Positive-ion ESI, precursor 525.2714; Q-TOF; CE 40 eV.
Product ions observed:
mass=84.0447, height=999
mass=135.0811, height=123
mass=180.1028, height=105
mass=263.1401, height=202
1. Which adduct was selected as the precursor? [2M+H]+
2. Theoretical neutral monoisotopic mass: 262.1317
3. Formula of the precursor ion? C28H37N4O6+
4. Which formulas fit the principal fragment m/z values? 263.1401 C14H19N2O3+; 180.1028 C10H14NO2+; 135.0811 C9H11O+; 84.0447 C4H6NO+
5. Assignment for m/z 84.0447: C4H6NO+
6. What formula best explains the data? C14H18N2O3
7. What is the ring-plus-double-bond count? 7
8. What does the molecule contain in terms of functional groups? amide; lactam; benzene ring
9. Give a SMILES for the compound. Cc1cccc(C)c1OCC(=O)NC1CNC(=O)C1
